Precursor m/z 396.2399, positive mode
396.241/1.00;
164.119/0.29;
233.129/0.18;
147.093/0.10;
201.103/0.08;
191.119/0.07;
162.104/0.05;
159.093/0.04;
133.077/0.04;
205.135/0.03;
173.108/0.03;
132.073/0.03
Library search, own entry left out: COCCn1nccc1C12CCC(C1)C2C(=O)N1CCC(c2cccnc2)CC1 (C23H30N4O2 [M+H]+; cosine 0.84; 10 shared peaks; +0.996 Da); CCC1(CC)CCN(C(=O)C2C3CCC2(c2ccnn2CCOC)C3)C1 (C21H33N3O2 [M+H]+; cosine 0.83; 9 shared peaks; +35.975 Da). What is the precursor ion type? [M+H]+. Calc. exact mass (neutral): 395.2321. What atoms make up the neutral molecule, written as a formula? C22H29N5O2. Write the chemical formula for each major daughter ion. 233.129 C13H17N2O2+, 164.119 C9H14N3+, 147.093 C9H11N2+. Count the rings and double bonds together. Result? 11. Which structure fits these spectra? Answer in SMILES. COCCn1nccc1C12CCC(C1)C2C(=O)N1CCC(c2ncccn2)CC1. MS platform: Bruker timsTOF Pro 2. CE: stepped 20/40/60 eV. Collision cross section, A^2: 201.4.
